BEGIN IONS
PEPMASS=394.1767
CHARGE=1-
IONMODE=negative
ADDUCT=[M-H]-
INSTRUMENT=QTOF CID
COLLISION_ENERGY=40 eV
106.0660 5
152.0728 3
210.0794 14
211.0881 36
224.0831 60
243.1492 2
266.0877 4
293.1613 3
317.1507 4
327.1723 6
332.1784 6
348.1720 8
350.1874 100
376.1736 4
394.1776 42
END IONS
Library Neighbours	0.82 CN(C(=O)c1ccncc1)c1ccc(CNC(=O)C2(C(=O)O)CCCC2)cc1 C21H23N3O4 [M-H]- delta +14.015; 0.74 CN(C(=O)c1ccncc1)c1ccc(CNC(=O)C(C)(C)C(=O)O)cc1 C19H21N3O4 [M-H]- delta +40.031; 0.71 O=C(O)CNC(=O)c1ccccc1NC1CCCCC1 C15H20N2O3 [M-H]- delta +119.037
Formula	C22H25N3O4
Neutral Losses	CO2 (carbon dioxide) to 350.1874, CH2O2 (formic acid (or H2O + CO)) to 348.1720
Smiles	CN(C(=O)c1ccncc1)c1ccc(CNC(=O)C2CCC(C(=O)O)CC2)cc1
Name	4-({[4-(N-methylpyridine-4-amido)phenyl]methyl}carbamoyl)cyclohexane-1-carboxylic acid
